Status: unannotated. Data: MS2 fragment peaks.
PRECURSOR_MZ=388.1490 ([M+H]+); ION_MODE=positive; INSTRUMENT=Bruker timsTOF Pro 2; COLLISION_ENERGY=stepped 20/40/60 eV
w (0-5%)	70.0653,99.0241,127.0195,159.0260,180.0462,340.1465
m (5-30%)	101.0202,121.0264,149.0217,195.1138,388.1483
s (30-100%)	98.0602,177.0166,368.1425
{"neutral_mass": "387.1406", "precursor_ion": "C17H21F3N3O4+", "fragments": "368.1425 C17H20F2N3O4+; 177.0166 C7H4F3O2+; 149.0217 C6H4F3O+; 121.0264 C5H4F3+; 101.0202 C5H3F2+; 98.0602 C5H8NO+", "neutral_losses": "FH (hydrogen fluoride) to 368.1425", "formula": "C17H20F3N3O4", "rdbe": "8", "groups": "amide; piperazine; pyrrolidine; furan; trifluoromethyl", "smiles": "Cc1cc(C(=O)N2CCN(C(=O)C(=O)N3CCCC3)CC2)c(C(F)(F)F)o1"}
